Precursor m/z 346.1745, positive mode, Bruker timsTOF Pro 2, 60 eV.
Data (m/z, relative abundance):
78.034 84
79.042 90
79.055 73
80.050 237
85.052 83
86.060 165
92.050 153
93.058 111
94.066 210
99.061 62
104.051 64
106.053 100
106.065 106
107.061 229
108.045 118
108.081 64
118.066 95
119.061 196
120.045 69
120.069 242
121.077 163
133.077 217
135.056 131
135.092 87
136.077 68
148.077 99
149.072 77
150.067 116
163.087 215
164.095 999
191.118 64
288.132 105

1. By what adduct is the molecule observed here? [M+H]+
2. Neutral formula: C16H22F3N3O2
3. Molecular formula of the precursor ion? C16H23F3N3O2+
4. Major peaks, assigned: 94.066 C6H8N+, 86.060 C4H8NO+, 80.050 C5H6N+
5. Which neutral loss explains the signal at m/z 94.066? C10H15F3N2O2
6. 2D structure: C1COCCN1c1cncc(C(=O)NCC(CC)CC(F)(F)F)c1
